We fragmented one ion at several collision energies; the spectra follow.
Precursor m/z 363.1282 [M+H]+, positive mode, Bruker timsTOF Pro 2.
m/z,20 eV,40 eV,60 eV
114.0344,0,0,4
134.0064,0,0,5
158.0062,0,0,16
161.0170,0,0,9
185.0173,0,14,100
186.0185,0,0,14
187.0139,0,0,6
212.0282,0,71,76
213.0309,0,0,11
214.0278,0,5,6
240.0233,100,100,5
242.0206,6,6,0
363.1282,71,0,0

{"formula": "C20H18N4OS", "smiles": "O=C(c1nccnc1-c1nc2ccccc2s1)N1CC2CC=CCC2C1"}
